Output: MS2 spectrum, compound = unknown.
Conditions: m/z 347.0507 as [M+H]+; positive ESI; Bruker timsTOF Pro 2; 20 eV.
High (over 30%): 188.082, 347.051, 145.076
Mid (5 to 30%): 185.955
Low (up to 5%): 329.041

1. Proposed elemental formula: C15H15BrN4O
2. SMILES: Cn1cc(Br)cc1C(=O)NCCc1nc2ccccc2[nH]1
